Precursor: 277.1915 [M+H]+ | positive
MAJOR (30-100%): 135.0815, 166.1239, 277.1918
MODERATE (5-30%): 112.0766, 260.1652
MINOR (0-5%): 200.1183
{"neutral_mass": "276.1838", "formula": "C16H24N2O2", "precursor_ion": "C16H25N2O2+", "fragments": "166.1239 C10H16NO+, 135.0815 C9H11O+, 112.0766 C6H10NO+", "smiles": "COc1ccccc1CCN(C)C(=O)C1CCC(N)C1", "instrument": "Bruker timsTOF Pro 2", "collision_energy": "20 eV", "ccs": "163.4"}
